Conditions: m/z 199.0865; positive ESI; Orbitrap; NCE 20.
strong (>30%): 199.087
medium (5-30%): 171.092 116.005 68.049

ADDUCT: [M+H-H2O]+
CANDIDATE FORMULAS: C12H12N2O2 (-0.4 ppm), C9H16ClF3 (+2.4 ppm), C7H13ClN6 (+3.5 ppm), C7H15F3N2S (-4.7 ppm)
FORMULA: C12H12N2O2
PRECURSOR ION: C12H11N2O+
FRAGMENTS: 171.092 C11H11N2+
GROUPS: carboxylic acid; benzene ring; imidazole
SMILES: CCc1[nH]c(-c2ccccc2)nc1C(=O)O
